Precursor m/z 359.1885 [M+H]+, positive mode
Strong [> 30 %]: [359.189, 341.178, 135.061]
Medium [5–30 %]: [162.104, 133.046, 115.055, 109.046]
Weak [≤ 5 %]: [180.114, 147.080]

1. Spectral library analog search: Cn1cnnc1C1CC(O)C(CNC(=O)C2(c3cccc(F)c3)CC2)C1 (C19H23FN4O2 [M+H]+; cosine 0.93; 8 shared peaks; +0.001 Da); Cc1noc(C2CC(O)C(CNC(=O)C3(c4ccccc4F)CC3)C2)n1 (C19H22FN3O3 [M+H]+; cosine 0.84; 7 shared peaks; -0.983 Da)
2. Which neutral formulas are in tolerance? C13H31ClN4O3S (+1.9 ppm), C19H23FN4O2 (+2.0 ppm), C14H29F2N2O4P (-5.8 ppm), C15H32Cl2N2O3 (+6.2 ppm); 61 CHNOPSFCl formulas within 10 ppm
3. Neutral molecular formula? C19H23FN4O2
4. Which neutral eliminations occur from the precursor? H2O (water) to 341.178
5. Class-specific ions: 109.046 = fluorobenzyl
6. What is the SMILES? Cn1cnnc1C1CC(O)C(CNC(=O)C2(c3ccc(F)cc3)CC2)C1
7. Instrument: Bruker timsTOF Pro 2
8. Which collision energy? stepped 20/40/60 eV
9. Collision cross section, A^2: 188.5
